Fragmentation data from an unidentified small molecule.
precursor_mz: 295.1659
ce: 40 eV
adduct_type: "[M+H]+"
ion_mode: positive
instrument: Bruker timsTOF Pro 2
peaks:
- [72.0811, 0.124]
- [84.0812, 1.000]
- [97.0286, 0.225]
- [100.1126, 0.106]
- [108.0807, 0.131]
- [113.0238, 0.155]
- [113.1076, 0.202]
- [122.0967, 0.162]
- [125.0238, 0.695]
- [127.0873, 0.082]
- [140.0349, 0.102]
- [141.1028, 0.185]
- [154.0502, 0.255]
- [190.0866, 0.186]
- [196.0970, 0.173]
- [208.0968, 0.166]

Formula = C15H22N2O4
Smiles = CC(C)N1C(=O)CN(Cc2cc(=O)c(O)co2)CC1(C)C
